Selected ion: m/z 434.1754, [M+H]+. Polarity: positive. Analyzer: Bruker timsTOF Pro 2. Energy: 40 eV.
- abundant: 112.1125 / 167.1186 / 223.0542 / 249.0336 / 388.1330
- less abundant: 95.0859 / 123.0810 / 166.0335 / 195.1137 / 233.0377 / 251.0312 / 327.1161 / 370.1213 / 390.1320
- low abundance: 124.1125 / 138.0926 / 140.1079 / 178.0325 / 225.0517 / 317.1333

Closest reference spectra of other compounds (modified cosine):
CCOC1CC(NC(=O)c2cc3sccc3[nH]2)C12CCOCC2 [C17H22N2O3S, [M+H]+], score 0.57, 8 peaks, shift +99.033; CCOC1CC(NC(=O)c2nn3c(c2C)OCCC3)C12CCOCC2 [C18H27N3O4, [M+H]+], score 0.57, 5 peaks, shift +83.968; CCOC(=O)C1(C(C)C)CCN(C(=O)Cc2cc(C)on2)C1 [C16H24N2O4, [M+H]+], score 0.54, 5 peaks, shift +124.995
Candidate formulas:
C21H27N3O5S (+2.3 ppm), C21H27F4NO2S (-4.0 ppm), C16H31Cl2F2N5S (+8.3 ppm); 161 CHNOPSFCl formulas within 10 ppm
Give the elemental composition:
C21H27N3O5S
Precursor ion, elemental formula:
C21H28N3O5S+
Write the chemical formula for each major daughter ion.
388.1330 C19H22N3O4S+; 327.1161 C18H19N2O2S+; 233.0377 C11H9N2O2S+; 195.1137 C10H15N2O2+; 167.1186 C9H15N2O+; 123.0810 C8H11O+; 112.1125 C7H14N+; 95.0859 C7H11+
Structure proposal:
CCOC(=O)c1c(NC(=O)CN2C(=O)NC3(CCC(C)CC3)C2=O)sc2c1CCC2
